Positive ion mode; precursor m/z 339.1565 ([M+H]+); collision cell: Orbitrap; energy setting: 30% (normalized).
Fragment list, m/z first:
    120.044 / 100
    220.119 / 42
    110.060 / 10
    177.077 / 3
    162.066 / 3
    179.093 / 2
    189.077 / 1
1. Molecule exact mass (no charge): 338.1491
2. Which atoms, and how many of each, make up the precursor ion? C17H19N6O2+
3. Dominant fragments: 220.119 C10H14N5O+, 177.077 C8H9N4O+, 120.044 C7H6NO+, 110.060 C6H8NO+
4. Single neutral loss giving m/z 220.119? C7H5NO
5. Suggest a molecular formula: C17H18N6O2
6. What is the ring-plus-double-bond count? 12
7. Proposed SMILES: C(=O)(Cc1ccccn1)N1CCN(c2ncnc3onc(C)c23)CC1
